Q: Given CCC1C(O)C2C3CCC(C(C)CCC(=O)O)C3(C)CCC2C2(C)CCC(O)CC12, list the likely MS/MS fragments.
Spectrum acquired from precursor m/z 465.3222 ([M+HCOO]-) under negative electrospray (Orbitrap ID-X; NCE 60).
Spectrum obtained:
strong (>30%): 419.3148 [C26H43O4-]
medium (5-30%): 44.9977 [CHO2-] 308.1388 401.3045 [C26H41O3-]
